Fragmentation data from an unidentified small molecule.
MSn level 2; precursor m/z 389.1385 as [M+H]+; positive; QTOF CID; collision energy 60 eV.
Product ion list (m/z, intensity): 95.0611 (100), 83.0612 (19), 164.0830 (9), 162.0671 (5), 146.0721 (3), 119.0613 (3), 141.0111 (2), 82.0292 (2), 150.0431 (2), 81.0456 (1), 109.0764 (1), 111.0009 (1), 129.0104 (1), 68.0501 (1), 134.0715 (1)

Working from [M+H]+: M = 389.1385 - 1.0073 = 388.1312 Da.
Formula: C19H21ClN4O3, +2.6 ppm, RDBE 11 (one of 138 candidates at 10 ppm).
Reading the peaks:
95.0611 C5H7N2+, loss of C14H15ClN2O3
83.0612 C4H7N2+, loss of C15H15ClN2O3
Compound: CCC(CNC(=O)c1cc(Cn2cc(C)cn2)on1)Oc1ccccc1Cl; Formula: C19H21ClN4O3
